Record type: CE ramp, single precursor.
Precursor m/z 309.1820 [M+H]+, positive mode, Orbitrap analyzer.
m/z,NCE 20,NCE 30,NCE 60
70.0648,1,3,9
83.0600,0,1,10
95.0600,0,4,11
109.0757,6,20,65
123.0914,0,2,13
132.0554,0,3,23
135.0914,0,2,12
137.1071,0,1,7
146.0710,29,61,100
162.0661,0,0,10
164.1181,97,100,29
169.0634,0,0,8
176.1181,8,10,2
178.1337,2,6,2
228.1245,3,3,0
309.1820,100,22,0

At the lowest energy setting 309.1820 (C17H21N6+) is the base peak; at the highest, 146.0710 (C8H8N3+) is.
Assigned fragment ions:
176.1181 C10H14N3+, 164.1181 C9H14N3+, 146.0710 C8H8N3+, 135.0914 C8H11N2+, 132.0554 C7H6N3+, 123.0914 C7H11N2+, 109.0757 C6H9N2+, 95.0600 C5H7N2+
Molecular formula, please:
C17H20N6
Annotated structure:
c1(CN2CCC(c3cncn3C)CC2)ccnc2nccnc12
